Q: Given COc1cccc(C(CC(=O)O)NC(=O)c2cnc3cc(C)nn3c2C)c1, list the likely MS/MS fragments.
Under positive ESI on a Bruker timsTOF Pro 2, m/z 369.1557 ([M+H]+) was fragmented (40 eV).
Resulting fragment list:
strong: 174.0669 | medium: 109.0655	136.0763	137.0610	146.0721	191.0935 | weak: 119.0610	161.0604	164.0828	176.0822
